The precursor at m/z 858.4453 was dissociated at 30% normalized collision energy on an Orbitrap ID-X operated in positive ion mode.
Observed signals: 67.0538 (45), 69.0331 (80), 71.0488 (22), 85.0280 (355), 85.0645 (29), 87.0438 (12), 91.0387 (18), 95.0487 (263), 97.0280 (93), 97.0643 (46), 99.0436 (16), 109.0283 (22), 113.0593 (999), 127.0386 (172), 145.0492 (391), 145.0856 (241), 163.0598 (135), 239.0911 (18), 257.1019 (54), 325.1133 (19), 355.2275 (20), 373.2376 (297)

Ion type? [M+NH4]+. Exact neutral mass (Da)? 840.4144. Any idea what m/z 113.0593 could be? C6H9O2+. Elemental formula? C42H64O17. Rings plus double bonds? 11. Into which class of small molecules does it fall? Carbohydrates and carbohydrate conjugates. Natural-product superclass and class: Terpenoids / Steroids / Cardenolides. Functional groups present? lactone; ketone; alcohol; methoxy; glycoside. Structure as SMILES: COC1CC(OC2CCC3(C)C(CCC45CCC(C6=CC(=O)OC6)C(C)(CCC43)C5=O)C2)OC(C)C1OC1OC(COC2OC(CO)C(O)C(O)C2O)C(O)C(O)C1O.
